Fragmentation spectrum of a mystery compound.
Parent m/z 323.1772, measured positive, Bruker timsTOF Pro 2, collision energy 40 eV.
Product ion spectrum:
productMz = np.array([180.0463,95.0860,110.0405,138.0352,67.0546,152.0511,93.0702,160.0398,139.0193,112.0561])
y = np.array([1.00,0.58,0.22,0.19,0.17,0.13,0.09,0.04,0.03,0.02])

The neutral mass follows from [M+H]+ as 323.1772 - 1.0073 = 322.1699 Da.
Within 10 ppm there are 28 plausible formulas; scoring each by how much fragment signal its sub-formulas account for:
C10H23FN8OS -0.1 ppm, 87%
C17H23FN2O3 +2.0 ppm, 100%
C13H22N8S +3.4 ppm, 78%
C17H26N2O2S -4.9 ppm, 85%
C20H22N2O2 +5.6 ppm, 90%
Flag: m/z 110.0405 has no C20H22N2O2-derived formula; C17H23FN2O3 gives C6H5FN+.
Best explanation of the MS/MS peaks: C17H23FN2O3 (+2.0 ppm, RDBE 7).
Candidate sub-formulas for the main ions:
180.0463 C9H7FNO2+, loss of C8H17NO
138.0352 C7H5FNO+, loss of C10H19NO2
110.0405 C6H5FN+, loss of C11H19NO3
95.0860 C7H11+, loss of C10H13FN2O3
67.0546 C5H7+, loss of C12H17FN2O3
For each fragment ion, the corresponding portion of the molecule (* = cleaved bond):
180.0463 *C(=O)c1ccc(F)c(NC(C)=O)c1
110.0405 *Nc1cc(*)ccc1F
95.0860 *C1CC(*)(C)C1(C)C
Verdict: C1(C)(OC)CC(NC(=O)c2ccc(F)c(NC(C)=O)c2)C1(C)C (formula C17H23FN2O3).
